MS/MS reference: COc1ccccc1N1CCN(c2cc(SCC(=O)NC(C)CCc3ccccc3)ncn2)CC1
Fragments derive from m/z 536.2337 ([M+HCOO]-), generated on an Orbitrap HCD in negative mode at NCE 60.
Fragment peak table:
44.998;1000|108.056;58 = C5H6N3-|134.060;45 = C8H8NO-|136.051;24|154.044;113|160.076;23 = C8H8N4-|166.044;31 = C7H8N3S-|285.134;44
